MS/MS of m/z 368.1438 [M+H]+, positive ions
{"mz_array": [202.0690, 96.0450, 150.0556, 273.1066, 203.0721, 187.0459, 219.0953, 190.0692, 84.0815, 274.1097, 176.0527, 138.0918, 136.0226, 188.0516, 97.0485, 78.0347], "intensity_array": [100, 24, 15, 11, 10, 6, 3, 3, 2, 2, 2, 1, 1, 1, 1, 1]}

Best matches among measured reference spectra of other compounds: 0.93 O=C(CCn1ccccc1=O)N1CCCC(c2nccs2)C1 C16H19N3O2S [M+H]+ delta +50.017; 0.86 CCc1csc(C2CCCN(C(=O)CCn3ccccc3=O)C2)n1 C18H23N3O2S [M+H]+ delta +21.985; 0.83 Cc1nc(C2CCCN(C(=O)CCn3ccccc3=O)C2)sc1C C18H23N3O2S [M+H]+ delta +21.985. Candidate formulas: C12H25F3NO6P (-1.7 ppm), C20H21N3O2S (+2.9 ppm), C11H24F3N3O5S (-6.4 ppm); 84 CHNOPSFCl formulas within 10 ppm. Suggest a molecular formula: C20H21N3O2S. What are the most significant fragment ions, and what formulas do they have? 273.1066 C15H17N2OS+; 219.0953 C12H15N2S+; 202.0690 C12H12NS+; 187.0459 C11H9NS+; 150.0556 C8H8NO2+; 96.0450 C5H6NO+. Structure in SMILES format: C1C(c2nc3ccccc3s2)CCCN1C(=O)CCn1ccccc1=O. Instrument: Bruker timsTOF Pro 2. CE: 40 eV. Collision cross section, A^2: 178.0.
